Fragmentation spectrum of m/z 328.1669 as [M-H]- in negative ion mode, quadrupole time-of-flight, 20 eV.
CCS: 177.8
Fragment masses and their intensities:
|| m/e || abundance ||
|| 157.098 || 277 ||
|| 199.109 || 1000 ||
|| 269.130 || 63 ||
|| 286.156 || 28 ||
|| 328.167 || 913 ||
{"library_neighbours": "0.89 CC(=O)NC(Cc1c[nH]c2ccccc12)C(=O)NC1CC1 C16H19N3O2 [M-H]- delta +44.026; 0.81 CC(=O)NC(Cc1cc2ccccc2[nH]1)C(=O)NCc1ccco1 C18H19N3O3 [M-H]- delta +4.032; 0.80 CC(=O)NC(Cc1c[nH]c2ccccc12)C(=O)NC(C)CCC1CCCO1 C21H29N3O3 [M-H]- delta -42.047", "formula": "C18H23N3O3", "fragments": "269.130 C16H17N2O2-; 199.109 C9H15N2O3-; 157.098 C7H13N2O2-", "smiles": "N(C(C)=O)C(Cc1c[nH]c2ccccc12)C(=O)NCC1CCOC1"}
